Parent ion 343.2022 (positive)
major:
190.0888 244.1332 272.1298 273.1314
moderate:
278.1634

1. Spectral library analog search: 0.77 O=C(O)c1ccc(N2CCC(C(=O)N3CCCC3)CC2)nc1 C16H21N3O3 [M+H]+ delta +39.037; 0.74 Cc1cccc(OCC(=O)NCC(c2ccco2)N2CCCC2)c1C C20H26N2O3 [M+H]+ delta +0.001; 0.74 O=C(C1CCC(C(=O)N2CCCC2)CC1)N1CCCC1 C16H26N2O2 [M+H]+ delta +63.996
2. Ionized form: [M+H]+
3. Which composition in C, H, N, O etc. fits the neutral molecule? C20H26N2O3
4. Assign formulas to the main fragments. 272.1298 C16H18NO3+, 244.1332 C15H18NO2+
5. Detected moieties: amide, benzene ring, pyrrolidine
6. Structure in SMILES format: O=C(C1Cc2ccccc2CN1C(=O)COCC1CC1)N1CCCC1
7. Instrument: Bruker timsTOF Pro 2
8. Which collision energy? 20 eV
9. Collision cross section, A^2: 265.3
